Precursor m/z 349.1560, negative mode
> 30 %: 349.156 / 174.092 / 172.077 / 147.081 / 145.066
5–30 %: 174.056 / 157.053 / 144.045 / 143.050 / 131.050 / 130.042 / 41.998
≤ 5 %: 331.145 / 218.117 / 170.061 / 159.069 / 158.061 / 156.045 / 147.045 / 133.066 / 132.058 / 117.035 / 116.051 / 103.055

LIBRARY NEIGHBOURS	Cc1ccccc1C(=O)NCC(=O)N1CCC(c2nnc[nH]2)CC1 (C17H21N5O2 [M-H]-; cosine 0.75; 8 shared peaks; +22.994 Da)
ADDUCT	[M-H]-
CANDIDATE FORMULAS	C13H24ClFN6O2 (-0.2 ppm), C21H22N2O3 (+0.7 ppm), C15H23N6O2P (+3.6 ppm), C16H22F4N2O2 (+4.4 ppm), C20H27ClO3 (-4.6 ppm); 28 CHNOPSFCl formulas within 5 ppm
FORMULA	C21H22N2O3
SMILES	N1(C(=O)CCc2ccccc2C(N)=O)Cc2ccc(O)cc2C2(CC2)C1
INSTRUMENT	Orbitrap ID-X, MSn scans merged into one pseudo-MS2
COLLISION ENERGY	stepped or merged NCE 20/40/45/60
